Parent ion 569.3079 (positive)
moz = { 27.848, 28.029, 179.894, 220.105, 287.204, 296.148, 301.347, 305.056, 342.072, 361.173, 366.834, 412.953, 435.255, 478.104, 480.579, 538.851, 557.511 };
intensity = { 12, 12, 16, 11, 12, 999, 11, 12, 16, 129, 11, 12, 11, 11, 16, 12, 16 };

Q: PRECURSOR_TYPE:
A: [2M+Na]+
Q: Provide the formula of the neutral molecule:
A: C14H19N5O
Q: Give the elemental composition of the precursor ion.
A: C28H38N10NaO2+
Q: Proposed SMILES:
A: COCc1nc(C)cc(N(C)Cc2ccc(N)nc2)n1
Q: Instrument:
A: Bruker timsTOF Pro 2
Q: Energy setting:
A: stepped 20/40/60 eV
Q: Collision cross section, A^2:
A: 233.5
